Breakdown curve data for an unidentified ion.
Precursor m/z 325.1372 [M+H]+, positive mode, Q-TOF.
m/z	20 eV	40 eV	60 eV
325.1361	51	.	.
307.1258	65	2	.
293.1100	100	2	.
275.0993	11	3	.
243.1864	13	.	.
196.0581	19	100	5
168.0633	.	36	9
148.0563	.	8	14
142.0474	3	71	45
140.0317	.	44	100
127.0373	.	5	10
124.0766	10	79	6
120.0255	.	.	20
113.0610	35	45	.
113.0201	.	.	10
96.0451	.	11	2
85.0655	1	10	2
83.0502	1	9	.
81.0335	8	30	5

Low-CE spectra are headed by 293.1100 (C15H15F2N2O2+); high-CE spectra are headed by 140.0317 (C7H4F2N+).
- Main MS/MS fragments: 307.1258 C16H17F2N2O2+, 293.1100 C15H15F2N2O2+, 275.0993 C15H13F2N2O+, 196.0581 C10H8F2NO+, 168.0633 C9H8F2N+, 142.0474 C7H6F2N+, 140.0317 C7H4F2N+, 127.0373 C6H7O3+
- Assigned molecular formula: C16H18F2N2O3
- Structure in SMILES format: COCC1(C(=O)NC2CCN(c3c(F)cccc3F)C2=O)CC1
